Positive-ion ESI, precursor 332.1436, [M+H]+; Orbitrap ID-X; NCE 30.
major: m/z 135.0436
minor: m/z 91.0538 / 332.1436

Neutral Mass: 331.1354
Candidate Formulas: C13H24ClF2NO4 (+0.4 ppm), C15H15F2N7 (+1.9 ppm), C17H21N3O2S (+2.6 ppm); 26 CHNOPSFCl formulas within 5 ppm
Formula: C17H21N3O2S
Fragments: 135.0436 C8H7O2+; 91.0538 C7H7+
Diagnostic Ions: 135.0436 = methylenedioxybenzyl or methoxybenzoyl
Smiles: CCc1nnc(C2CCN(C(=O)c3ccccc3OC)CC2)s1
